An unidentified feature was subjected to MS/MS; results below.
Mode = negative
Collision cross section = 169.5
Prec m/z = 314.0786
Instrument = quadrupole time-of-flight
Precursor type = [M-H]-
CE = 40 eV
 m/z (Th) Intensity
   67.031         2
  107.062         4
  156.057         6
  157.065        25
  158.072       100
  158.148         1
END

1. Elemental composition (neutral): C13H15F2N3O2S
2. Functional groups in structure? aniline nitrogen; sulfonamide; benzene ring; imidazole
3. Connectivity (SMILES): CC(F)(F)CCS(=O)(=O)Nc1cccc(-n2ccnc2)c1
